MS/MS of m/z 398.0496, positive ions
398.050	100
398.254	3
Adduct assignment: [M+H]+
Which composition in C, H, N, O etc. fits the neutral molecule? C19H16BrN3O2
Precursor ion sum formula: C19H17BrN3O2+
Instrument: Orbitrap ID-X
CE: NCE 20
